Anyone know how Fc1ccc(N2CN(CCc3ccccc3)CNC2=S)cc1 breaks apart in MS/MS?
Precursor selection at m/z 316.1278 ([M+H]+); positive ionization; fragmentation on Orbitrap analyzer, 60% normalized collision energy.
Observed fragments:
105.0696	100	C8H9+
117.0696	3	C9H9+
124.0554	4	C7H7FN+
134.0962	11	C9H12N+
154.0120	5	C7H5FNS+
